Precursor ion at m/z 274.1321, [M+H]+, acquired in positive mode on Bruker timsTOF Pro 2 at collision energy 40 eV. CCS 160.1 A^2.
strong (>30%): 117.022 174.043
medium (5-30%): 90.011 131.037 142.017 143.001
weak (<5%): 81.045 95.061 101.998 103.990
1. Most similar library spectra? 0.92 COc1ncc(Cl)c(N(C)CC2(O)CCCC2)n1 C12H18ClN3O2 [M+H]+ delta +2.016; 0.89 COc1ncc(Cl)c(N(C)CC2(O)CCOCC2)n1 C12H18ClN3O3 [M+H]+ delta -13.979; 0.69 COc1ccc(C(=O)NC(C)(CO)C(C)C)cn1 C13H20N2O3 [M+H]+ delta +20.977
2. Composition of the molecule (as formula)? C12H20ClN3O2
3. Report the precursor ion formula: C12H21ClN3O2+
4. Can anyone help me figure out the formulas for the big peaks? 174.043 C6H9ClN3O+, 143.001 C5H4ClN2O+, 117.022 C4H6ClN2+
5. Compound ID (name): 2-[(5-chloro-2-methoxypyrimidin-4-yl)(methyl)amino]-4-methylpentan-1-ol
6. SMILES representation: COc1ncc(Cl)c(N(C)C(CO)CC(C)C)n1
